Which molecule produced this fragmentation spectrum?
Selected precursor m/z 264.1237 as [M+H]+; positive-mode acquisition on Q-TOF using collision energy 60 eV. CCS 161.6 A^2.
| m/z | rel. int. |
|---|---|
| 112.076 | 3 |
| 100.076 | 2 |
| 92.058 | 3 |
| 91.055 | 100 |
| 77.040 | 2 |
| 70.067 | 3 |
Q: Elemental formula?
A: C14H17NO4
Q: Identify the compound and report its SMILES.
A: Cc1ccccc1OCC(=O)N1CCCC1C(=O)O
